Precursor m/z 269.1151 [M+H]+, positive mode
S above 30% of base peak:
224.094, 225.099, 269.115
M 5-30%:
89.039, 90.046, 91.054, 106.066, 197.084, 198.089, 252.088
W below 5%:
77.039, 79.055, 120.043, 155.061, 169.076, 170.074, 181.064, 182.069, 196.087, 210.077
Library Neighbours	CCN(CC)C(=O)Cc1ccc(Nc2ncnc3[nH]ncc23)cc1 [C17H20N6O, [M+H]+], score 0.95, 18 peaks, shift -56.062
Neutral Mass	268.1073
Formula	C13H12N6O
Fragments	252.088 C13H10N5O+; 225.099 C12H11N5+; 224.094 C12H10N5+; 106.066 C7H8N+; 89.039 C7H5+
Smiles	c1cc(CC(N)=O)ccc1Nc1ncnc2[nH]ncc12
Instrument	Bruker timsTOF Pro 2
Collision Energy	20/40/60 eV combined
Ccs	157.7
